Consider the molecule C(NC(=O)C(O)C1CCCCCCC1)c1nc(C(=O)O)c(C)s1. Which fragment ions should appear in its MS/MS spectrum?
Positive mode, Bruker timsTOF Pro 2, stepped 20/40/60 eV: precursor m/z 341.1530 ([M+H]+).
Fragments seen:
S over 30%: 173.0386 155.0280 138.0014 156.0121 | M 5 to 30%: 341.1538 126.0014 81.0699 110.0063 140.0169 126.0378 323.1435 175.0353 157.0431 | W up to 5%: 82.9950 79.0541 123.1174 305.1322 139.9978 169.0433 149.0962
